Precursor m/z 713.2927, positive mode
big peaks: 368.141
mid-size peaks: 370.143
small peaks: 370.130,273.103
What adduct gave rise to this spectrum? [2M+Na]+
Exact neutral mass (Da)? 345.1511
What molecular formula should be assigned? C18H23N3O2S
Unsaturation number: 9
Which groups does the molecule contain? amide; pyridine; piperidine; thiazole
Output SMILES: C1(c2nc(C)c(C)s2)CCCN(C(=O)CCn2ccccc2=O)C1
Instrument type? Bruker timsTOF Pro 2
Which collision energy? 40 eV
Collision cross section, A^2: 262.1
